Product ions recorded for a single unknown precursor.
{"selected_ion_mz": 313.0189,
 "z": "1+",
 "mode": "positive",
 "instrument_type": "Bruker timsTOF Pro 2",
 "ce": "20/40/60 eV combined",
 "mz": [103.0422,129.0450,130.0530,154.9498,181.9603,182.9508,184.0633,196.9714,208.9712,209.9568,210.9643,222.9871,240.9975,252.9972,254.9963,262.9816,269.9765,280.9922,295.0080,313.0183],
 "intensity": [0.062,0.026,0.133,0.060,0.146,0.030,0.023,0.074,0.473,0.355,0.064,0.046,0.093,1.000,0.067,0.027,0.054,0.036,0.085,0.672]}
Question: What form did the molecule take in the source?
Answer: [M+H]+
Question: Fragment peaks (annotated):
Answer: 295.0080 C12H12BrN2O2+; 252.9972 C10H10BrN2O+; 240.9975 C9H10BrN2O+; 209.9568 C8H5BrNO+; 208.9712 C8H6BrN2+; 196.9714 C7H6BrN2+; 181.9603 C7H5BrN+; 130.0530 C8H6N2+
Question: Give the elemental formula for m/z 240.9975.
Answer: C9H10BrN2O+
Question: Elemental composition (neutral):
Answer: C12H13BrN2O3
Question: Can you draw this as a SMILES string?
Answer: COCC(=O)Nc1cc(Br)ccc1C1=NCCO1
